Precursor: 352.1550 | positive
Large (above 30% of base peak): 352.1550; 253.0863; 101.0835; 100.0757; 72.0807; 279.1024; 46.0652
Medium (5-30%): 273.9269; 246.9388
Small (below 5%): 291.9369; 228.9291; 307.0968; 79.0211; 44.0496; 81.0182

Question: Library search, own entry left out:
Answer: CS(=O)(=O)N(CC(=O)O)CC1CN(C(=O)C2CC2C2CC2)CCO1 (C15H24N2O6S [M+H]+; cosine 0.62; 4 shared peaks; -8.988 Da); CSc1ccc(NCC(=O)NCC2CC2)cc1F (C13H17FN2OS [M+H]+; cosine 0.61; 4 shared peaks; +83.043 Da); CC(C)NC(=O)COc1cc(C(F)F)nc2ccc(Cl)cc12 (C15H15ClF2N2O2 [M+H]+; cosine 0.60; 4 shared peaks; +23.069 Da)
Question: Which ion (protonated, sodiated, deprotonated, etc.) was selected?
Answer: [M+H]+
Question: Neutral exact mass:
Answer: 351.1471
Question: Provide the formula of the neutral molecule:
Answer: C21H21NO4
Question: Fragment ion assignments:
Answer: 279.1024 C18H15O3+, 253.0863 C16H13O3+, 101.0835 C5H11NO+, 100.0757 C5H10NO+, 72.0807 C4H10N+
Question: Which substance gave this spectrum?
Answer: IMT1
Question: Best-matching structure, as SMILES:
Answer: Cc1ccccc1-c1cc(=O)oc2cc(OC(C)C(=O)N(C)C)ccc12
Question: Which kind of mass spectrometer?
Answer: Orbitrap ID-X
Question: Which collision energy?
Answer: 20% (normalized)
